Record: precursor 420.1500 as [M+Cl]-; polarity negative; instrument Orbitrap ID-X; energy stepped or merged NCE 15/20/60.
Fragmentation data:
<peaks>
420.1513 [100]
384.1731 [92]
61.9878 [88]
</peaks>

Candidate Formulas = C21H24FN3O3 (+1.1 ppm), C15H30Cl2FN5O (-1.4 ppm), C19H26F3N3S (+1.7 ppm); 37 CHNOPSFCl formulas within 5 ppm
Formula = C21H24FN3O3
Precursor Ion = C21H24ClFN3O3-
Fragments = 384.1731 C21H23FN3O3-
Smiles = CCc1cnccc1CNC(=O)C1CC(O)CN1C(=O)Cc1ccccc1F
